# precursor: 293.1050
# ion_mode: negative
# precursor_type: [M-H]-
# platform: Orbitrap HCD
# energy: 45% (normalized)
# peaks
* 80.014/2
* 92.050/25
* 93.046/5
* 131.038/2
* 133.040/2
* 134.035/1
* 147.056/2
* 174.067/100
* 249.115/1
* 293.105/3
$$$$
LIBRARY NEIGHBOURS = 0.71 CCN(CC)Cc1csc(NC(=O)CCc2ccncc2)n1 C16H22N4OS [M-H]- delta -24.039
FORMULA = C16H14N4O2
SMILES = Cc1[nH]n(-c2ccccn2)c(=O)c1C(=O)Nc1ccccc1
NAME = DMT1 blocker 1
